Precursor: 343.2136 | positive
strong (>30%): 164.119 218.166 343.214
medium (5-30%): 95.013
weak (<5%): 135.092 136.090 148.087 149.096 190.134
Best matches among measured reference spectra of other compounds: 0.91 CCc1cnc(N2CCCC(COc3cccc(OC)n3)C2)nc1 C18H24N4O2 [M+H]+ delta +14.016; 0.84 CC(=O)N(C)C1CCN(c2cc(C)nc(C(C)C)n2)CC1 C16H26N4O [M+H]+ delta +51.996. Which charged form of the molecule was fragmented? [M+H]+. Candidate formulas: C19H26N4O2 (+2.2 ppm), C18H31ClN2O2 (-3.2 ppm), C16H27F5N2 (-9.1 ppm); 33 CHNOPSFCl formulas within 10 ppm. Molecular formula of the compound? C19H26N4O2. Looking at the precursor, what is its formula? C19H27N4O2+. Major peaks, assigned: 218.166 C13H20N3+, 190.134 C11H16N3+, 164.119 C9H14N3+, 95.013 C5H3O2+. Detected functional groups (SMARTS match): amide, piperidine, furan, pyrimidine. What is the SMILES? CC(C)c1nc(C)cc(N2CCC(N(C)C(=O)c3ccco3)CC2)n1. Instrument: Bruker timsTOF Pro 2. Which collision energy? 20/40/60 eV combined. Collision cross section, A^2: 190.6.
